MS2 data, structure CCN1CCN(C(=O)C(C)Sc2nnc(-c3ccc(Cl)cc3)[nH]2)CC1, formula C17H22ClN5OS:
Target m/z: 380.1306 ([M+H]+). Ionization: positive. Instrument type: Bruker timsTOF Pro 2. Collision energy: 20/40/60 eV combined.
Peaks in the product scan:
115.123 100
238.020 65
380.131 55
266.015 31
138.011 26
113.108 23
84.081 12
180.033 8
112.100 8
72.081 8
137.003 6
141.139 5
